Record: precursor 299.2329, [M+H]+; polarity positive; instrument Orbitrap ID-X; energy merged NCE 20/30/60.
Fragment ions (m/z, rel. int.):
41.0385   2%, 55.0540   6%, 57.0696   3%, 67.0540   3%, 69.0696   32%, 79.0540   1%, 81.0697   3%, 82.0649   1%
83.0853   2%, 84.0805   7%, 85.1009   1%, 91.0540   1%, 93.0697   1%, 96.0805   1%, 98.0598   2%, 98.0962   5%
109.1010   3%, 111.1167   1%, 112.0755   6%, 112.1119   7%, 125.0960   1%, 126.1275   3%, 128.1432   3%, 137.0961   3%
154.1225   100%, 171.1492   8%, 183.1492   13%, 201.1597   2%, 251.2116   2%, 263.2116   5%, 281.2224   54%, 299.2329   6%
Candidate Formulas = C16H30N2O3 (-0.1 ppm)
Formula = C16H30N2O3
Smiles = CC1(C)CCCN(C(=O)NCCC2(O)CCOCC2)CC1
